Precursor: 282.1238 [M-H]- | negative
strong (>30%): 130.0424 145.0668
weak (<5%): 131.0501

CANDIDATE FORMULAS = C11H17F4N3O (+1.1 ppm), C13H21ClF3N (-1.4 ppm), C16H17N3O2 (-3.5 ppm), C9H17N9S (-6.0 ppm), C10H23Cl2N5 (-7.0 ppm); 21 CHNOPSFCl formulas within 10 ppm
FORMULA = C16H17N3O2
FRAGMENTS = 145.0668 C10H9O-; 131.0501 C9H7O-
SMILES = CCc1ccc2occ(C(=O)NCCc3cn[nH]c3)c2c1
INSTRUMENT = Bruker timsTOF Pro 2
COLLISION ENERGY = 40 eV
CCS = 165.9
